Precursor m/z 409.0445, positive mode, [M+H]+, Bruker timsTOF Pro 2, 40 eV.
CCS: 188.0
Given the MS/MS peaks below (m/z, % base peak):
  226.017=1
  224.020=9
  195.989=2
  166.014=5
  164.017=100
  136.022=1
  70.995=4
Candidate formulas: C18H17ClN2O3S2 (+0.8 ppm), C23H17ClOS2 (-9.1 ppm), C19H14ClFO7 (-9.8 ppm); 284 CHNOPSFCl formulas within 10 ppm. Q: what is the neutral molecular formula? C18H17ClN2O3S2. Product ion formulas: 224.020 C10H10NOS2+, 164.017 C8H6NOS+, 70.995 C3H3S+. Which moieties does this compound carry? amide; methoxy; thioether; benzene ring; furan; thiazole; aryl chloride. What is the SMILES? COc1ccc(NC(=O)C(C)SCc2csc(-c3ccco3)n2)cc1Cl.
